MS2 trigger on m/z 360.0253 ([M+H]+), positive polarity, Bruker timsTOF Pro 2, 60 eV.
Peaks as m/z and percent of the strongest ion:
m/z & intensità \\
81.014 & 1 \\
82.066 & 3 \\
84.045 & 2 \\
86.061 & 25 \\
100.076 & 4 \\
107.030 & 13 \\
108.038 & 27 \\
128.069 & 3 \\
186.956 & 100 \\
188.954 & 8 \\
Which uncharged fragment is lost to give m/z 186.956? C7H11NO4
Empirical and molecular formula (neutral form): C14H15BrFNO4
Sum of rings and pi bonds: 7
Structure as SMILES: O=C(O)CC1CN(C(=O)Cc2ccc(F)c(Br)c2)CCO1
